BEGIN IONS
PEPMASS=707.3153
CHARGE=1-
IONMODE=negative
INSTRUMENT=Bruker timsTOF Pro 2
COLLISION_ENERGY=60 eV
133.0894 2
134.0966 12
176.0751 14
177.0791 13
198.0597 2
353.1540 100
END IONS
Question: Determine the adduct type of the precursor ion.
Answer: [2M-H]-
Question: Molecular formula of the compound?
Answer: C17H26N2O4S
Question: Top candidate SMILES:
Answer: CCC1CCN(S(=O)(=O)N(C)c2cccc(CCC(=O)O)c2)CC1
